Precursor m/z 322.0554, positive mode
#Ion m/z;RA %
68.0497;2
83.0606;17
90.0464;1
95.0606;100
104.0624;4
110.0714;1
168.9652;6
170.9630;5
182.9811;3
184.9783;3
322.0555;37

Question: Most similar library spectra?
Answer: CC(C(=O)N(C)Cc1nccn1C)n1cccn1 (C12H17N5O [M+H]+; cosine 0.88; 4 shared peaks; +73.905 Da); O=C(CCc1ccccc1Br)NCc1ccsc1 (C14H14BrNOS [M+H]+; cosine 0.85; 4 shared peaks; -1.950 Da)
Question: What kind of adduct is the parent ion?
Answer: [M+H]+
Question: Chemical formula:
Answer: C14H16BrN3O
Question: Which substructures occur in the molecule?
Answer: amide; benzene ring; pyrazole; aryl bromide
Question: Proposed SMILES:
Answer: Cn1nccc1CNC(=O)CCc1ccc(Br)cc1
Question: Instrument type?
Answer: Bruker timsTOF Pro 2
Question: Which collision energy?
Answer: 20/40/60 eV combined
Question: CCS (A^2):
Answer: 157.2
